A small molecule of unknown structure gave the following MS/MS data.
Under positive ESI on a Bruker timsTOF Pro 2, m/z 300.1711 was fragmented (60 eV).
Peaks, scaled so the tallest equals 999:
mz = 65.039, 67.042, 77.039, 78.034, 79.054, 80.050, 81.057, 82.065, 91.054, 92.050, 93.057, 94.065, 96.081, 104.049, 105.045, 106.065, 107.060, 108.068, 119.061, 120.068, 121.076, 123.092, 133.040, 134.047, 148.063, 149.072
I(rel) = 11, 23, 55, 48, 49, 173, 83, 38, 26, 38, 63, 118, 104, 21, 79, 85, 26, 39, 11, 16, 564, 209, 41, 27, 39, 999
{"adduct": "[M+H]+", "diagnostic_ions": "77.039 = phenyl", "formula": "C17H21N3O2", "groups": "alcohol, urea, benzene ring, pyridine", "smiles": "Cc1ccc(NC(=O)NC(CO)Cc2ccccc2)c(C)n1"}
